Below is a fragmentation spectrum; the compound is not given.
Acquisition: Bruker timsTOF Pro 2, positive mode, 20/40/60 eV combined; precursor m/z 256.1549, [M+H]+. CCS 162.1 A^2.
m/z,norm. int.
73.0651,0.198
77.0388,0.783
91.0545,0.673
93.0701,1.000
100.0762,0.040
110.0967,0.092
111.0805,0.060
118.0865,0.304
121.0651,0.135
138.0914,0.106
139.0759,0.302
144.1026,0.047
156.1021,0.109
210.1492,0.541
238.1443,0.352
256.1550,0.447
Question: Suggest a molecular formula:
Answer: C13H21NO4
Question: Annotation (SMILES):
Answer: CC(C)(CO)C(=O)NC1CC2CC(C(=O)O)CC21
Question: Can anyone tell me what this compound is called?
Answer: rac-(1R,5R,6S)-6-(3-hydroxy-2,2-dimethylpropanamido)bicyclo[3.2.0]heptane-3-carboxylic acid
